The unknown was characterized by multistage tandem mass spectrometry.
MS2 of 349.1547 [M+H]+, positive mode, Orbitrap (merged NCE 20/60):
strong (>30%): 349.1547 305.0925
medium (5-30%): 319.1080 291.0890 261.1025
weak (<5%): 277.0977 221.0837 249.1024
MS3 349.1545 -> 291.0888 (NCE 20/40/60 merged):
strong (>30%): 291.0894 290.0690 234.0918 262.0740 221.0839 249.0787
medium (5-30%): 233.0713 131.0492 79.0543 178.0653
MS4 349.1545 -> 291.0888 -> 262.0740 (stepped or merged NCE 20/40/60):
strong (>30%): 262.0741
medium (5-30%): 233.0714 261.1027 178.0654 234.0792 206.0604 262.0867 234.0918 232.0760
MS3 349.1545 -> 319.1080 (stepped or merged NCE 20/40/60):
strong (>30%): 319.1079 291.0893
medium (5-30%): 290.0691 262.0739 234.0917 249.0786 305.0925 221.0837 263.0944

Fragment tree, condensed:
C21H21N2O3+ -(C2H6)-> C19H15N2O3+
Q: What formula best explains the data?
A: C21H20N2O3
Q: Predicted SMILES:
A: CCN(CC)c1ccc2cc(-c3nc4cc(C)ccc4o3)c(=O)oc2c1
